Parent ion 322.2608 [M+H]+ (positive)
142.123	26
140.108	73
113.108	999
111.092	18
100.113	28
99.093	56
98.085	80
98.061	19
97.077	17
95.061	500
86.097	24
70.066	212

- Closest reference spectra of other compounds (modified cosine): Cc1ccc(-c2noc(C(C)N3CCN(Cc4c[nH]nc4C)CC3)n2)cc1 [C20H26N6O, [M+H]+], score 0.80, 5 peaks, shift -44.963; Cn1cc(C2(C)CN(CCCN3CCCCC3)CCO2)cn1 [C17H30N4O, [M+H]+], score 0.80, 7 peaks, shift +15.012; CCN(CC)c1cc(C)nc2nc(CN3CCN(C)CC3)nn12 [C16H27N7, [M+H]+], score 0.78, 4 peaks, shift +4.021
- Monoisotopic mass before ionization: 321.2529
- Neutral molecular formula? C17H31N5O
- Annotate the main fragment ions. 140.108 C8H14NO+; 113.108 C6H13N2+; 98.085 C5H10N2+; 95.061 C5H7N2+; 70.066 C4H8N+
- Structure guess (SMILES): C(C)(C)N1CCOC(CN2CCN(Cc3nccn3C)CC2)C1
- Which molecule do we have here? 2-({4-[(1-methyl-1H-imidazol-2-yl)methyl]piperazin-1-yl}methyl)-4-(propan-2-yl)morpholine
- Instrument: Bruker timsTOF Pro 2
- Which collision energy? 40 eV
- Collision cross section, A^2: 179.6
